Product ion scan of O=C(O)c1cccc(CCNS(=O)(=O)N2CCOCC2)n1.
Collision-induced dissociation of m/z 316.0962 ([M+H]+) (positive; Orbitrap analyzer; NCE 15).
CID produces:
[88.0756 42 (C4H10NO+); 167.0815 14 (C8H11N2O2+); 229.0279 100 (C8H9N2O4S+); 316.0961 21 (C12H18N3O5S+)]
